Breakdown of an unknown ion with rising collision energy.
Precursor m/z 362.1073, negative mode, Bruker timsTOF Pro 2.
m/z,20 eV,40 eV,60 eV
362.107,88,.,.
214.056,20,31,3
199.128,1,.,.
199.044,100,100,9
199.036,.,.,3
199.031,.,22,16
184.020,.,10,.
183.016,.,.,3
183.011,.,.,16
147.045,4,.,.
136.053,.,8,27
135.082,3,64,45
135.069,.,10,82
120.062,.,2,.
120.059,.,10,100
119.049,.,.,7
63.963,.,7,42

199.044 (C9H11O3S-) is most intense at low collision energy but is overtaken by 120.059 (C8H8O-) at high collision energy.
How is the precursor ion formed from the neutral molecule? [M-H]-
Q: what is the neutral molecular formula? C18H21NO5S
Resolved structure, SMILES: COc1ccc(S(=O)(=O)NC(Cc2ccccc2)C(=O)O)c(C)c1C
